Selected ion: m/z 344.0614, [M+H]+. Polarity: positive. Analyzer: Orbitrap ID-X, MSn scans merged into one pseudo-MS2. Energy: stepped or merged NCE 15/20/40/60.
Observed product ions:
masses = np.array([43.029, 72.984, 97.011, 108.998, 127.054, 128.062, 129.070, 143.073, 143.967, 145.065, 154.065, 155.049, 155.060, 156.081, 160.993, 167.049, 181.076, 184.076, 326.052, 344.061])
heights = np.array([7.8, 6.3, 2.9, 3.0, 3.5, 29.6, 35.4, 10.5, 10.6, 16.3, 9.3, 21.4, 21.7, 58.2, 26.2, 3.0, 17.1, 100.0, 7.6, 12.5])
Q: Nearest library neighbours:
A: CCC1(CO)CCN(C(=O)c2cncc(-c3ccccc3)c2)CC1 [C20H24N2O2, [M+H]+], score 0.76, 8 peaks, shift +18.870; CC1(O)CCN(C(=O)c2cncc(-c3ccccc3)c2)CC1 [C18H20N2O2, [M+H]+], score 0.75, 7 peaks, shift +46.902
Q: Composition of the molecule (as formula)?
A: C17H14ClN3OS
Q: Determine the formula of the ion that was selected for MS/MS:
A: C17H15ClN3OS+
Q: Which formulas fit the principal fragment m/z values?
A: 184.076 C12H10NO+; 160.993 C5H6ClN2S+; 156.081 C11H10N+; 129.070 C10H9+; 128.062 C10H8+
Q: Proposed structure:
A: c1ccc2c(NCC(=O)NN=Cc3ccc(Cl)s3)cccc2c1
